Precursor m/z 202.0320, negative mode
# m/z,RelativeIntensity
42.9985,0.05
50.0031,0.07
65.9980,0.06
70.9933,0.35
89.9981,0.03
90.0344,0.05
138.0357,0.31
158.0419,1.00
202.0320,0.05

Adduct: [M-H]-
Formula: C8H7F2NO3
Fragments: 158.0419 C7H6F2NO-; 138.0357 C7H5FNO-; 90.0344 C6H4N-; 65.9980 C3NO-
Smiles: O=C(O)c1oc(C2CC2)nc1C(F)F
Instrument: Orbitrap ID-X
Collision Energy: stepped or merged NCE 15/20/60
